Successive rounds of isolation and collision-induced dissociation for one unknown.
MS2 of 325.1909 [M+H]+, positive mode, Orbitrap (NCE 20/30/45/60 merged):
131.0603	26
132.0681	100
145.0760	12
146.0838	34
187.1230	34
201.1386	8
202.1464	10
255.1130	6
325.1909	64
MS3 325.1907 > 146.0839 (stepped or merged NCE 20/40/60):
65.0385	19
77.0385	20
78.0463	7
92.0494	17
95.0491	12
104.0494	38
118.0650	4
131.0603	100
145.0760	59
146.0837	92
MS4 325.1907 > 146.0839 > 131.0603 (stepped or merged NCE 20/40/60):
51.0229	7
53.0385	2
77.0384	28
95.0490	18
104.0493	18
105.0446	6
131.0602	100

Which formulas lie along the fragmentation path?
C20H25N2O2+ -(C11H15O2)-> C9H10N2+ -(CH3)-> C8H7N2+
- What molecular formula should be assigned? C20H24N2O2
- Any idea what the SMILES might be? CCC(C)Cn1c(COc2ccc(OC)cc2)nc2ccccc21
